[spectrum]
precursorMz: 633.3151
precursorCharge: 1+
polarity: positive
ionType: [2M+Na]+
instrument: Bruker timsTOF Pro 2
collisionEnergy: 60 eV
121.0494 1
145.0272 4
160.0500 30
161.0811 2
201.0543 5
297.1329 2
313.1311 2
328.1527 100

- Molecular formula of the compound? C17H23NO4
- Assign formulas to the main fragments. 328.1527 C17H23NNaO4+; 201.0543 C12H9O3+; 160.0500 C8H9NaO2+
- Proposed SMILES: COc1cc(C)ccc1OCC(=O)N1CCOC(C2CC2)C1
- Putative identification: 1-(2-cyclopropylmorpholin-4-yl)-2-(2-methoxy-4-methylphenoxy)ethan-1-one
